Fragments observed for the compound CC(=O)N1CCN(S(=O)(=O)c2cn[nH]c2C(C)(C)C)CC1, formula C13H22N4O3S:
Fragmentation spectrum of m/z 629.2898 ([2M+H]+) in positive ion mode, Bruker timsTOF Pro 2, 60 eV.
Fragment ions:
Dominant (over 30%) | 273.138 125.108
Intermediate (5 to 30%) | 149.038 85.076 87.092
Minor (up to 5%) | 129.100 83.060
Ion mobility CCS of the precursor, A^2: 243.9
